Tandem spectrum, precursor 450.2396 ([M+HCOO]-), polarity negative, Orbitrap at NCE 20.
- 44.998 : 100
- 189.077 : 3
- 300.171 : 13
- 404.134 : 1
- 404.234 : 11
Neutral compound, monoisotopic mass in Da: 405.2416
Candidate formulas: C25H31N3O2 (-0.6 ppm), C19H36ClF4NO (-1.9 ppm), C19H37Cl2N5 (-3.0 ppm), C18H28FN9O (+3.2 ppm), C14H33F2N5O6 (+3.7 ppm); 23 CHNOPSFCl formulas within 5 ppm
Which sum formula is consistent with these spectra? C25H31N3O2
Ring/double-bond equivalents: 12
Which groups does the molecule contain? amide, lactam, tertiary amine, benzene ring, piperidine
Name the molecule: N-(1-BENZYLPIPERIDIN-4-YL)-5-OXO-1-(2-PHENYLETHYL)PYRROLIDINE-3-CARBOXAMIDE
Which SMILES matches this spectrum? O=C(NC1CCN(Cc2ccccc2)CC1)C1CC(=O)N(CCc2ccccc2)C1
